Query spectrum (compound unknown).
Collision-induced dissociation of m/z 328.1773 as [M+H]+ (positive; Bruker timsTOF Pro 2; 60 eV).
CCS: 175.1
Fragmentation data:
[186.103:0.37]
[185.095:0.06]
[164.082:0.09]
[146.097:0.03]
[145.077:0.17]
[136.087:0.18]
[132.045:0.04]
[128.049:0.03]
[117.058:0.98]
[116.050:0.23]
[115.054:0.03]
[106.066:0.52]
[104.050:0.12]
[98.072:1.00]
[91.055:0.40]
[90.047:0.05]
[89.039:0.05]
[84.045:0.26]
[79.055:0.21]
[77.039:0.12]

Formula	C17H21N5O2
Smiles	c1(C)nnc(C(NC(=O)C2CN(C(C)=O)C2)c2ccccc2)n1C
